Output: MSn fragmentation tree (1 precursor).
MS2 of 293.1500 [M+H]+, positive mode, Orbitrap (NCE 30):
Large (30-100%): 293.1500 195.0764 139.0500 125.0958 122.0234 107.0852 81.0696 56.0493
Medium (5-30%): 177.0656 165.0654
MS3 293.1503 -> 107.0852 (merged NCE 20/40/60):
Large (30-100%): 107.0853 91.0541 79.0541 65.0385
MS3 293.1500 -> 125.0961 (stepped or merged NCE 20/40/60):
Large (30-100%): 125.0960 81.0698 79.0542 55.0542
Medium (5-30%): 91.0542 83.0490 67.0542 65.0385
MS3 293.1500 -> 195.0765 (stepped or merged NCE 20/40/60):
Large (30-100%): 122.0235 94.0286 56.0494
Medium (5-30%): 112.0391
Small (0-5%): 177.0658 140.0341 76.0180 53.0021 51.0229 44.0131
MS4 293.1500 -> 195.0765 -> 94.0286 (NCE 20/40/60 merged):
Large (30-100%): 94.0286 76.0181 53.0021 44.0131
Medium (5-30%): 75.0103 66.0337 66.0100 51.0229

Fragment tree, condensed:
C15H21N2O4+ -(C7H10N2O4)-> C8H11+
C15H21N2O4+ -(C7H8N2O3)-> C8H13O+
C15H21N2O4+ -(C6H10O)-> C9H11N2O3+ -(C4H7NO2)-> C5H4NO+
Question: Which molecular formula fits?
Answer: C15H20N2O4
Question: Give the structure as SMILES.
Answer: C1CC(NC(=O)c2cncc(O)c2)CC2(CCOCC2)O1
